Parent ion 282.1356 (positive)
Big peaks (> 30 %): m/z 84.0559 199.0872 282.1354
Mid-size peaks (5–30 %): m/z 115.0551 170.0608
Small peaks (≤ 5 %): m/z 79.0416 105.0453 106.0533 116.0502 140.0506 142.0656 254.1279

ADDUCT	[M+H]+
FORMULA	C15H15N5O
FRAGMENTS	199.0872 C12H11N2O+; 170.0608 C11H8NO+; 84.0559 C3H6N3+
SMILES	Cn1nncc1CNc1ccc(Oc2ccccc2)cn1
INSTRUMENT	Bruker timsTOF Pro 2
COLLISION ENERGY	20/40/60 eV combined
CCS	171.8
